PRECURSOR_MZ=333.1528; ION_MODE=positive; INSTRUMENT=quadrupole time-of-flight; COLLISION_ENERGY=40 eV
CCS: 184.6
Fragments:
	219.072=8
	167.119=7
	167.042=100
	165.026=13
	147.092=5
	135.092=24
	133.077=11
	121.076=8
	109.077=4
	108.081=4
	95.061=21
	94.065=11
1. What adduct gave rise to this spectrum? [M+H]+
2. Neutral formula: C17H18F2N4O
3. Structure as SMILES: COCC1CN(c2c(F)cc(C#N)cc2F)CC1c1cnn(C)c1
